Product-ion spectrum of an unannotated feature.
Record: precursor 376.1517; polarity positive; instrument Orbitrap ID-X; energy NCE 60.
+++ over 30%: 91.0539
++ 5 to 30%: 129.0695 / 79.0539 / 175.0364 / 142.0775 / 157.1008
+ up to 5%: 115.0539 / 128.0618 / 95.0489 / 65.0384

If [M+H-H2O]+ is correct, the neutral compound is 376.1517 + 17.0033 = 393.1550 Da.
56 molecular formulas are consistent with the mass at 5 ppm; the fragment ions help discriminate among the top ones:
C19H19N7O3 +0.1 ppm, 100%
C21H22F3NO3 -0.5 ppm, 100%
C15H24FN3O8 +0.6 ppm, 100%
C16H28NO8P -0.7 ppm, 100%
C19H27N3O2S2 +1.3 ppm, 100%
Tie-break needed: C21H22F3NO3 = C19H19N7O3 on fragment coverage. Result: C21H22F3NO3 (-0.5 ppm, RDBE 10).
Fragment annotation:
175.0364 C8H6F3O+, loss of C13H15NO
142.0775 C11H10+, loss of C10H11F3NO2
129.0695 C10H9+, loss of C11H12F3NO2
91.0539 C7H7+, loss of C14H14F3NO2; benzyl/tropylium
79.0539 C6H7+, loss of C15H14F3NO2
Structural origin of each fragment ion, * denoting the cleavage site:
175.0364 *Cc1ccc(OC(F)(F)F)cc1
91.0539 *Cc1ccc(*)cc1
79.0539 *c1ccccc1
So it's O=C(Cc1ccc(OC(F)(F)F)cc1)NC1CCC(O)(c2ccccc2)CC1, which fits C21H22F3NO3.
